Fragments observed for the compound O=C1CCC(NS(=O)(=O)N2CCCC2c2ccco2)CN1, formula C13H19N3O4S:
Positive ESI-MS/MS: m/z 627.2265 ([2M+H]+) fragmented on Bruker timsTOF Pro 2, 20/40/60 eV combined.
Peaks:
strong (>30%): 70.066 [C4H8N+] 77.039 [C6H5+] 115.087 [C5H11N2O+] 136.076 [C8H10NO+]
